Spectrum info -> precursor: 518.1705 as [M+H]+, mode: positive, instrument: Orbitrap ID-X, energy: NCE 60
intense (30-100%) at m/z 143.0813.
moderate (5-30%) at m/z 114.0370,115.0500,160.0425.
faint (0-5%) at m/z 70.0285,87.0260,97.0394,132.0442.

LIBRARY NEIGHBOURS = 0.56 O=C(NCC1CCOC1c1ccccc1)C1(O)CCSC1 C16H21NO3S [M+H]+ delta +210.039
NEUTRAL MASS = 517.1631
FORMULA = C23H27N5O7S
FRAGMENTS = 143.0813 C6H11N2O2+, 115.0500 C4H7N2O2+, 114.0370 C5H8NS+
RDBE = 13
CLASS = Organic acids and derivatives > Carboxylic acids and derivatives > Amino acids, peptides, and analogues
SMILES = c1ccccc1C(NC(=O)N1CCN(CC)C(=O)C1=O)C(=O)NC1C(=O)N2C1SC(C)(C)C2C(=O)O
NAME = piperacillin
